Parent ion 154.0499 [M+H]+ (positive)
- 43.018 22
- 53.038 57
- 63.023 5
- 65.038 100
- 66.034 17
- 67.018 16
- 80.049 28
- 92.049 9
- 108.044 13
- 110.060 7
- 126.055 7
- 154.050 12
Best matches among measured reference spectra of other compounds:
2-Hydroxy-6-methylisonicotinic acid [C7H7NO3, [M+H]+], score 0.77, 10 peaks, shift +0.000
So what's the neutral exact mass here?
153.0426
What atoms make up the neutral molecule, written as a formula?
C7H7NO3
Composition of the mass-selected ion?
C7H8NO3+
Note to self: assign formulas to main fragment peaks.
126.055 C6H8NO2+; 108.044 C6H6NO+; 92.049 C6H6N+; 80.049 C5H6N+; 66.034 C4H4N+
Top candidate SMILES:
Cc1cc(=O)[nH]cc1C(=O)O
Which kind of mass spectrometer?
Orbitrap ID-X
CE:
60% (normalized)
